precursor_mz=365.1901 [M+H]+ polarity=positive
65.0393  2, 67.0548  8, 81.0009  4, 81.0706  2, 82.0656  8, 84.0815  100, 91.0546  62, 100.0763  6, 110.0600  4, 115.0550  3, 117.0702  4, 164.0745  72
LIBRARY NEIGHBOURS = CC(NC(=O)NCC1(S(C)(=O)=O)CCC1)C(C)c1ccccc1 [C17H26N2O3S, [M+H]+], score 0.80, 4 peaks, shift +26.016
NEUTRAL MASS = 364.1821
FORMULA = C19H28N2O3S
FRAGMENTS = 164.0745 C6H14NO2S+, 117.0702 C9H9+, 100.0763 C5H10NO+, 91.0546 C7H7+, 84.0815 C5H10N+, 82.0656 C5H8N+, 81.0009 CH5O2S+, 67.0548 C5H7+
RDBE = 7
GROUPS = sulfone; urea; benzene ring; pyrrolidine
SMILES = CS(=O)(=O)CC1CCN(C(=O)NC2CCC(Cc3ccccc3)C2)C1
INSTRUMENT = Bruker timsTOF Pro 2
COLLISION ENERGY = 60 eV
CCS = 183.3
